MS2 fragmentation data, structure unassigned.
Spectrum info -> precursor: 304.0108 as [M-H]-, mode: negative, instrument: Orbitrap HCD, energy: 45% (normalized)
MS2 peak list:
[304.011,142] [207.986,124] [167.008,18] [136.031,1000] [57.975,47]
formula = C14H9ClFN3S
smiles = Fc1ccc(Nc2nc(-c3cccc(Cl)c3)cs2)nc1
